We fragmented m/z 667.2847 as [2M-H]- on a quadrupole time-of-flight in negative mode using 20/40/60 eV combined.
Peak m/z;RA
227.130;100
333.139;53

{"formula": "C16H22N4O2S", "fragments": "227.130 C13H15N4-", "smiles": "CS(=O)(=O)CCN1CCCC(c2n[nH]c(-c3ccccc3)n2)C1"}
